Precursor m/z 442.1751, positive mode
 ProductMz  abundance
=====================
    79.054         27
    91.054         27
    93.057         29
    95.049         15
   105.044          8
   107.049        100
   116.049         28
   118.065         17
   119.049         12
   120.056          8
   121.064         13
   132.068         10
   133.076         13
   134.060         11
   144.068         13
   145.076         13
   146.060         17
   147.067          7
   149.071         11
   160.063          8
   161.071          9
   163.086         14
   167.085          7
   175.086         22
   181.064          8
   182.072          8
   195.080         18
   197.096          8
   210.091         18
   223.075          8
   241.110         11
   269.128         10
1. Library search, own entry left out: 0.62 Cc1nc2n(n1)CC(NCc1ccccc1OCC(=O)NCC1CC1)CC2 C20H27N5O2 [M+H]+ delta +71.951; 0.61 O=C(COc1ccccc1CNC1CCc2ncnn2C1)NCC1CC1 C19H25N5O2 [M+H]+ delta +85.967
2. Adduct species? [M+H]+
3. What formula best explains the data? C26H23N3O4
4. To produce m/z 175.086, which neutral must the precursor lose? C16H13NO3
5. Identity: N'-{4-methoxy-3-[(8-quinolinyloxy)methyl]benzylidene}-2-phenoxyacetohydrazide
6. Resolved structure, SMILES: COc1ccc(C=NNC(=O)COc2ccccc2)cc1COc1cccc2cccnc12
7. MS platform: Orbitrap ID-X
8. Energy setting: NCE 60%
